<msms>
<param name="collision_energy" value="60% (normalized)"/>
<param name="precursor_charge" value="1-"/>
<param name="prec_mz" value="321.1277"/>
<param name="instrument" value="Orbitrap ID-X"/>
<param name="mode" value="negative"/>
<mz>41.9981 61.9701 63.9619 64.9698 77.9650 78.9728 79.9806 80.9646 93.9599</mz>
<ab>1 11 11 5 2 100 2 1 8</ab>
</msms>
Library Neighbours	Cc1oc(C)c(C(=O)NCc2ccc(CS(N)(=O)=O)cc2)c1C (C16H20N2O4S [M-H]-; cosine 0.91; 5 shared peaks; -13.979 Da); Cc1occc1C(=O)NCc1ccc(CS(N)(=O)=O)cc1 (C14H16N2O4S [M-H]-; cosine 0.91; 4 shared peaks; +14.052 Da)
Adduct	[M-H]-
Neutral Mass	322.1351
Candidate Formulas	C16H22N2O3S (-0.4 ppm), C19H18F4 (+1.6 ppm), C9H22N8OS2 (-2.6 ppm), C13H23FN2O4S (-4.0 ppm), C18H23ClO3 (+4.4 ppm); 22 CHNOPSFCl formulas within 5 ppm
Formula	C16H22N2O3S
Precursor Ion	C16H21N2O3S-
Groups	amide; sulfonamide; benzene ring
Smiles	NS(=O)(=O)Cc1cccc(C(=O)NC2CC23CCCCC3)c1
